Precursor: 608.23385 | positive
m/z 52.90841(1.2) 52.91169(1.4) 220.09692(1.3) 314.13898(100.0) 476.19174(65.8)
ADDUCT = [M+H]+
FORMULA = C29H37NO13
RDBE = 12
CLASS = Isoquinolines and derivatives / Benzylisoquinolines
GROUPS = amide, phenol, alcohol, glycoside, benzene ring
SMILES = CC(=O)N1CCc2ccc(O)c(OC3OC(COC4OCC(O)(CO)C4O)C(O)C(O)C3O)c2C1Cc1ccc(O)cc1
INSTRUMENT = Orbitrap ID-X
COLLISION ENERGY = NCE 20%
